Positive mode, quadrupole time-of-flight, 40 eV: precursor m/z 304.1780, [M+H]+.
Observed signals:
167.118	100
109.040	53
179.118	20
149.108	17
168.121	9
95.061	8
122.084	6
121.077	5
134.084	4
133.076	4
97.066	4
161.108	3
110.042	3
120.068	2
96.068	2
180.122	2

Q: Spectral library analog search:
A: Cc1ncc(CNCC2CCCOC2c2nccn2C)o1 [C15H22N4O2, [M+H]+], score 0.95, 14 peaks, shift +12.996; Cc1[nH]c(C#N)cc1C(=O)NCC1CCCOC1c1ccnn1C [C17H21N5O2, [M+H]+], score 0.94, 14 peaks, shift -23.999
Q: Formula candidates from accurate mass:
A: C15H21N5O2 (+4.0 ppm), C12H25ClF3N3 (+6.0 ppm), C12H25N5O2S (-7.2 ppm), C12H22F5N3 (-8.8 ppm); 16 CHNOPSFCl formulas within 10 ppm
Q: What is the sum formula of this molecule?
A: C15H21N5O2
Q: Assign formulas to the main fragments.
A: 179.118 C10H15N2O+; 167.118 C9H15N2O+; 149.108 C9H13N2+; 134.084 C8H10N2+; 122.084 C7H10N2+; 121.077 C7H9N2+; 109.040 C5H5N2O+; 95.061 C5H7N2+
Q: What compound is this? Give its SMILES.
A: Cc1nc(C(=O)NCC2CCCOC2c2nccn2C)c[nH]1
